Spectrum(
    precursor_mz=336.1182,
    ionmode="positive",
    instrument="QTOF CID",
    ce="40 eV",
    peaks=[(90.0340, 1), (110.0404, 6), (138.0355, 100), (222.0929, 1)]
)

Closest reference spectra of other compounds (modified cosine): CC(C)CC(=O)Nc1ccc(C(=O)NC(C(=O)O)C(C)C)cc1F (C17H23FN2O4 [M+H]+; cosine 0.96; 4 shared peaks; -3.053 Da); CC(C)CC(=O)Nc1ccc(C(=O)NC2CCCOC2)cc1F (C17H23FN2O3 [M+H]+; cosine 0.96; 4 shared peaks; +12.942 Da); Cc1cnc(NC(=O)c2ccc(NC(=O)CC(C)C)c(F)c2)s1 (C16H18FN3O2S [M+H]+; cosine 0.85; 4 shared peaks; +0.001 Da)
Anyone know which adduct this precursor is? [M+H]+
Candidate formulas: C24H14FN (-0.3 ppm), C16H18FN3O2S (+1.6 ppm), C15H17N3O6 (-2.4 ppm), C11H13F4N7O (-2.5 ppm); 68 CHNOPSFCl formulas within 10 ppm
Molecular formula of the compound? C16H18FN3O2S
Key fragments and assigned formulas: 138.0355 C7H5FNO+, 110.0404 C6H5FN+
Please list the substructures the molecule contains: amide, benzene ring, thiazole, aryl fluoride
Substance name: 3-fluoro-N-methyl-4-(3-methylbutanamido)-N-(1,3-thiazol-2-yl)benzamide
SMILES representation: CC(C)CC(=O)Nc1ccc(C(=O)N(C)c2nccs2)cc1F
